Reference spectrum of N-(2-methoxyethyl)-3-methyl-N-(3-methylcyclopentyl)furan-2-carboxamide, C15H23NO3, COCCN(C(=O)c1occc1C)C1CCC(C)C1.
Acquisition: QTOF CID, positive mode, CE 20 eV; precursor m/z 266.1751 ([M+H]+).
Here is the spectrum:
83.0853 3, 109.0287 12, 152.0711 100, 184.0975 35, 234.1490 8, 266.1757 5
Collision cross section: 160.7
